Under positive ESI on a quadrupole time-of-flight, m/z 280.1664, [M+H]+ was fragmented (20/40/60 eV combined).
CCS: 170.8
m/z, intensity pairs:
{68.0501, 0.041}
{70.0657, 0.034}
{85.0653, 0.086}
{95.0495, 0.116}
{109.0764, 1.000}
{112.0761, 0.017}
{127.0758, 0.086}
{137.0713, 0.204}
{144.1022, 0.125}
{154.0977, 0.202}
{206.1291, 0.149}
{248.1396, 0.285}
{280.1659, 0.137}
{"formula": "C14H21N3O3", "groups": "ester; amide; methoxy; pyrazole", "name": "methyl 2-{1-[2-(3,5-dimethyl-1H-pyrazol-4-yl)acetamido]cyclobutyl}acetate", "smiles": "COC(=O)CC1(NC(=O)Cc2c(C)n[nH]c2C)CCC1"}
